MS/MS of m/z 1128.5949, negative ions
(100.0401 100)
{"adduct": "[M+HCOO]-", "formula": "C55H89NO20", "fragments": "100.0401 C4H6NO2-", "class": "Lipids and lipid-like molecules > Prenol lipids > Terpene glycosides", "smiles": "CC(=O)NC1C(OC2CCC3(C)C(CCC4(C)C3CC=C3C5CC(C)(C)CCC5(C(=O)OC5OCC(O)C(O)C5O)CCC34C)C2(C)C)OC(COC2OC(C)C(O)C(OC3OC(C)C(O)C(O)C3O)C2O)C(O)C1O", "instrument": "Orbitrap ID-X", "collision_energy": "NCE 20/30/60 merged"}
